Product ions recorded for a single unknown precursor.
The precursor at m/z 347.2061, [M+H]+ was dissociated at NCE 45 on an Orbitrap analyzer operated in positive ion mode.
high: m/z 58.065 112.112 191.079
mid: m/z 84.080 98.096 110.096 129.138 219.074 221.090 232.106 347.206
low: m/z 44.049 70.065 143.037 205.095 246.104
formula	C16H25F3N4O
smiles	Cc1nn(CC(F)(F)F)c(C)c1CC(=O)NCC1CCCN(C)C1
